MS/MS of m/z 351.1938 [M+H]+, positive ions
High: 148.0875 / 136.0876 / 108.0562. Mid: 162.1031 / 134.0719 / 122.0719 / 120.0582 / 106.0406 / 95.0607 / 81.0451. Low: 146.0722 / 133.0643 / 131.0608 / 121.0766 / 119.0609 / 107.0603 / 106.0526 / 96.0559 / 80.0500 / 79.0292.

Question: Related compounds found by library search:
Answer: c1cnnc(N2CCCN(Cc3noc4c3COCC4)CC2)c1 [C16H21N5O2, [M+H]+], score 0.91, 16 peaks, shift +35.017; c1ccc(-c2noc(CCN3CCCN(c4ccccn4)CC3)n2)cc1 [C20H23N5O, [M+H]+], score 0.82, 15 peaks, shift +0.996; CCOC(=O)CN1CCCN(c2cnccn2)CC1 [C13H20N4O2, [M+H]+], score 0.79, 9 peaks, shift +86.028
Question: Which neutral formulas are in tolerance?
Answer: C18H35ClS2 (-1.0 ppm), C19H22N6O (+2.9 ppm), C15H30N2O5S (-2.9 ppm), C13H27FN6O2S (-10.0 ppm); 41 CHNOPSFCl formulas within 10 ppm
Question: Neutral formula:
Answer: C19H22N6O
Question: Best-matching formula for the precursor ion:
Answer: C19H23N6O+
Question: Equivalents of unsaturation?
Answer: 12
Question: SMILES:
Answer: c1ccc(-c2noc(CCN3CCCN(c4cccnn4)CC3)n2)cc1
Question: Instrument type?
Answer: Bruker timsTOF Pro 2
Question: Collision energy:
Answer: 60 eV
Question: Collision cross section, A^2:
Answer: 255.8
